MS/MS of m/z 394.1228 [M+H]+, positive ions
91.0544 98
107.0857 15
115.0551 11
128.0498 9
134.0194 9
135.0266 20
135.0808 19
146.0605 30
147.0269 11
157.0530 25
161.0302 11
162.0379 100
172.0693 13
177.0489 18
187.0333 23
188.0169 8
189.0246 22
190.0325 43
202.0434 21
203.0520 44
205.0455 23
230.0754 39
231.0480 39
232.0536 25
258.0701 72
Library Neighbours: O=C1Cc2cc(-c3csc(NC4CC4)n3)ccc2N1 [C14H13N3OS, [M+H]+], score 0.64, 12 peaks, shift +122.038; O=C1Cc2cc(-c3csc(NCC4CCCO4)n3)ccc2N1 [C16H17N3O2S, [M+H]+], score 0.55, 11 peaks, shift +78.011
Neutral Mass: 393.1147
Formula: C21H19N3O3S
Precursor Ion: C21H20N3O3S+
Diagnostic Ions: 91.0544 = benzyl/tropylium
Name: 2-(3-methylphenoxy)-N-[4-(2-oxo-2,3-dihydro-1H-indol-5-yl)-1,3-thiazol-2-yl]propanamide
Smiles: Cc1cccc(OC(C)C(=O)Nc2nc(-c3ccc4c(c3)CC(=O)N4)cs2)c1
Instrument: Bruker timsTOF Pro 2
Collision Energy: 60 eV
Ccs: 206.0
